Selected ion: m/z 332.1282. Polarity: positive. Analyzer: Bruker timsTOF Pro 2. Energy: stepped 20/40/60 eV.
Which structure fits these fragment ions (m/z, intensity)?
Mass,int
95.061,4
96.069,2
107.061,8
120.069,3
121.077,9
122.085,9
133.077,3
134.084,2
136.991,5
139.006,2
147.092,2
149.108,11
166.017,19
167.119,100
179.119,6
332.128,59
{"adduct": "[M+H]+", "formula": "C16H18ClN5O", "smiles": "Cn1ccnc1C1OCCCC1CNc1ccc(Cl)c(C#N)n1"}
